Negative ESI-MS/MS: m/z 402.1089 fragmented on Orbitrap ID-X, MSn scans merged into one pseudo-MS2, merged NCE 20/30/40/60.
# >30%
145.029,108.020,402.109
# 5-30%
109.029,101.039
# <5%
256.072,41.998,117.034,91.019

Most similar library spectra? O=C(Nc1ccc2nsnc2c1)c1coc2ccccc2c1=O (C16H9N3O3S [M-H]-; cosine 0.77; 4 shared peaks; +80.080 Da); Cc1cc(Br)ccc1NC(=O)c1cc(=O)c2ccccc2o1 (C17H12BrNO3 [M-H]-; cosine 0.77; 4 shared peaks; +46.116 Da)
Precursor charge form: [M-H]-
Q: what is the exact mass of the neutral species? 403.1168
Suggest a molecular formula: C22H17N3O5
Formula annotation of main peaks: 256.072 C13H10N3O3-, 145.029 C9H5O2-, 109.029 C6H5O2-, 108.020 C4H2N3O-, 101.039 C8H5-
Marker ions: 41.998 = cyanate
List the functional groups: amide, benzene ring, pyrazole
SMILES: C1(Cn2cc(NC(=O)c3cc(=O)c4ccccc4o3)cn2)COc2ccccc2O1
